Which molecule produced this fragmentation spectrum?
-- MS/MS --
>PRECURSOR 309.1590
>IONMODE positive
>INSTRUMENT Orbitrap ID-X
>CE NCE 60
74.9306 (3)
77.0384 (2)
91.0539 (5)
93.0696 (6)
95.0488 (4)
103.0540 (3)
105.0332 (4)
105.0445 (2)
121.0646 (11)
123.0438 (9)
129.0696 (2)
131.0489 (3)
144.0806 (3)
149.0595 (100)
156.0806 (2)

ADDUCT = [M+H]+
FORMULA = C19H20N2O2
SMILES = c1ccc2c(CCNCc3ccc4c(c3)OCCO4)c[nH]c2c1
